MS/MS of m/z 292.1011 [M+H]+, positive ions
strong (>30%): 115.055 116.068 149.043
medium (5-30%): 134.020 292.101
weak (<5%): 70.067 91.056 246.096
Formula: C15H17NO3S
Smiles: O=C(O)C1CCCN1C(=O)C1SCCc2ccccc21
Instrument: Bruker timsTOF Pro 2
Collision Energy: 20/40/60 eV combined
